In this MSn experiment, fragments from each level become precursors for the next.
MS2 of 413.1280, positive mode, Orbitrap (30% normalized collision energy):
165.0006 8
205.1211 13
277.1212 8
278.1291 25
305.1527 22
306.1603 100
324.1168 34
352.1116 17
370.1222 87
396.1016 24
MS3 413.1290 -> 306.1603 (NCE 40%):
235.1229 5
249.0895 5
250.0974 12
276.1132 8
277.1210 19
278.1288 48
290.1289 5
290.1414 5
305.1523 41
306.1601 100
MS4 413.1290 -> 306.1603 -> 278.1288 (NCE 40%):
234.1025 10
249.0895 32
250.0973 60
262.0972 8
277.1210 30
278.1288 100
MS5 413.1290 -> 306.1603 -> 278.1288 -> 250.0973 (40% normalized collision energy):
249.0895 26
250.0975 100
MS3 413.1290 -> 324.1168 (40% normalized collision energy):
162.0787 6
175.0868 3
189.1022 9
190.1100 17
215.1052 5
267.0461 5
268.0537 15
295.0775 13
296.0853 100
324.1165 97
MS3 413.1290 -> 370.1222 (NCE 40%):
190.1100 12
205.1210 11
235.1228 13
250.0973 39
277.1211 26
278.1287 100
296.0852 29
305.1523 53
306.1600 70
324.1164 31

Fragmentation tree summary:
C20H21N4O4S+ -(CHNO3S)-> C19H20N3O+ -(C2H4)-> C17H16N3O+ -(C2H4)-> C15H12N3O+
C20H21N4O4S+ -(C2H3NO3)-> C18H18N3OS+
C20H21N4O4S+ -(CHNO)-> C19H20N3O3S+
Question: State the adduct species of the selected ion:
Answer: [M+H]+
Question: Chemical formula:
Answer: C20H20N4O4S
Question: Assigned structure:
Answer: c12ccccc1C(Nc1ccc3c(c1)n(CC)c(=O)n3CC)=C(C(N)=O)S2(=O)=O
Question: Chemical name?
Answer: 3-[(1,3-DIETHYL-2-OXO-2,3-DIHYDRO-1H-1,3-BENZIMIDAZOL-5-YL)AMINO]-1,1-DIOXO-1H-1-BENZOTHIOPHENE-2-CARBOXAMIDE
